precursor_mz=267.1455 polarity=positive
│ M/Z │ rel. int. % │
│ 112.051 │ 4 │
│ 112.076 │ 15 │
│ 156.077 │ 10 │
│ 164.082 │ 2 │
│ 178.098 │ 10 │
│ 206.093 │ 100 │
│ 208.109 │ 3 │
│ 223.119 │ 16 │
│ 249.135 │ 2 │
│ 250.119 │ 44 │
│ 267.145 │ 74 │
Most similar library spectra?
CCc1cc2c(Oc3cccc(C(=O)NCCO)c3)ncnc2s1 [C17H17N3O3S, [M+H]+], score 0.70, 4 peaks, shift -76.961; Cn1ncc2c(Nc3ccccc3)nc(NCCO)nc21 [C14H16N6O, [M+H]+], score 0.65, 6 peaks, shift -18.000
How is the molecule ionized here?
[M+H]+
Based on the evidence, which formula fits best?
C12H18N4O3
Which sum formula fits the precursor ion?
C12H19N4O3+
Deduced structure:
CC1NC(=O)CCC1Nc1cncc(OCCO)n1
MS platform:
Bruker timsTOF Pro 2
Which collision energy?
20 eV
Collision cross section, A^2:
156.6
